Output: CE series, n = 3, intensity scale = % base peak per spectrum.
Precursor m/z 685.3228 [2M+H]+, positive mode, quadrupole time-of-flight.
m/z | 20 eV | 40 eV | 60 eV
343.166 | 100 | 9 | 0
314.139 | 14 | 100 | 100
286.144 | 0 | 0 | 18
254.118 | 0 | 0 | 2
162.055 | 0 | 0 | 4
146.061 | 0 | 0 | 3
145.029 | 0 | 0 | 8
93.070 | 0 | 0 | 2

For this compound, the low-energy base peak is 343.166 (C19H23N2O4+) and the high-energy base peak is 314.139 (C18H20NO4+).
FORMULA: C19H22N2O4
SMILES: C1C(C2CC2)C(C(=O)OC)CN1C(=O)C1CNC(=O)c2ccccc21
